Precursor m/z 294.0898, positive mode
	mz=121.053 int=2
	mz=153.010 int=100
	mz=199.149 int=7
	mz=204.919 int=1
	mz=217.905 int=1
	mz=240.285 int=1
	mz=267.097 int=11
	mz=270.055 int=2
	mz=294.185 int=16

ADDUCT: [M+H-NH3]+
NEUTRAL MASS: 310.1084
FORMULA: C15H19ClN2O3
FRAGMENTS: 153.010 C8H6ClO+
SMILES: COCC1(C(N)=O)CCCN1C(=O)c1cc(Cl)ccc1C
INSTRUMENT: Bruker timsTOF Pro 2
COLLISION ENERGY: 20 eV
CCS: 169.4
